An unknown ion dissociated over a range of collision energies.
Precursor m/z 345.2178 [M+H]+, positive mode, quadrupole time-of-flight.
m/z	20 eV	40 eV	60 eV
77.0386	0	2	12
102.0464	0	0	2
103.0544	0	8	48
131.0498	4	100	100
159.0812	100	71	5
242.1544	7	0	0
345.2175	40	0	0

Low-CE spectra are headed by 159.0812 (C11H11O+); high-CE spectra are headed by 131.0498 (C9H7O+).
Fragments	159.0812 C11H11O+; 131.0498 C9H7O+; 103.0544 C8H7+; 77.0386 C6H5+
Formula	C20H28N2O3
Smiles	O(CC)C(=O)N(C)C1CCN(C(=O)c2ccc(C3CCC3)cc2)CC1
Name	ethyl N-[1-(4-cyclobutylbenzoyl)piperidin-4-yl]-N-methylcarbamate
